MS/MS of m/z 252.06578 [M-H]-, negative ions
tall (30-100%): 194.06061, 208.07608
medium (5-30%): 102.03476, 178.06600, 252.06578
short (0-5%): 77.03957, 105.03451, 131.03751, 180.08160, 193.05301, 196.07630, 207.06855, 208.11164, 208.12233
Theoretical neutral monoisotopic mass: 253.0739. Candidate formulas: C10H12ClN5O (+0.1 ppm), C7H15N3O5S (-0.7 ppm), C10H20ClNS2 (+1.9 ppm), C8H8FN7O2 (+2.8 ppm), C15H11NO3 (-3.3 ppm); 12 CHNOPSFCl formulas within 5 ppm. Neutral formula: C15H11NO3. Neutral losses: CO2 (carbon dioxide) to 208.07608. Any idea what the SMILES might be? O=C(O)Cn1c2ccccc2c(=O)c2ccccc21. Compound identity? Cridanimod. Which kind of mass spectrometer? Orbitrap ID-X, MSn scans merged into one pseudo-MS2. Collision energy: NCE 15/20/40/60 merged.
